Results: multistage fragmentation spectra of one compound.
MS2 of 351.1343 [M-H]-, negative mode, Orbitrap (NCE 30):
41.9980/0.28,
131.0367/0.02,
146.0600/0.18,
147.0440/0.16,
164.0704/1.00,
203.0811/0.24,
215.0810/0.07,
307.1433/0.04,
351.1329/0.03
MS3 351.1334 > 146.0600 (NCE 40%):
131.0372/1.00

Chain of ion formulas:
C20H19N2O4- -(C11H11NO3)-> C9H8NO-
Predicted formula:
C20H20N2O4
In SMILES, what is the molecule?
COc1ccc2c(ccn2CC(=O)NC(Cc2ccccc2)C(=O)O)c1
